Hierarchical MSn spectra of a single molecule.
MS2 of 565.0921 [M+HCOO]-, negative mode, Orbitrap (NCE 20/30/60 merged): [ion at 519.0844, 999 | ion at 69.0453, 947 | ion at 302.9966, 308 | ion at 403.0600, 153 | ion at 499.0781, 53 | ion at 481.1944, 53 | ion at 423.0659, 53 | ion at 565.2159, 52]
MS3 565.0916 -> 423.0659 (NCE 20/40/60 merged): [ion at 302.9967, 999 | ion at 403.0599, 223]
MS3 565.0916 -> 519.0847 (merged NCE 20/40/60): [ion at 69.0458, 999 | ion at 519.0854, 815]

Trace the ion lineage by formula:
C22H19ClF5N4O6- -(CH2O2)-> C21H17ClF5N4O4-
Formula	C21H18ClF5N4O4
Smiles	CCn1c(CO)nn(-c2cc(OC(C)C(F)(F)F)c(C(=O)Nc3c(F)cccc3Cl)cc2F)c1=O
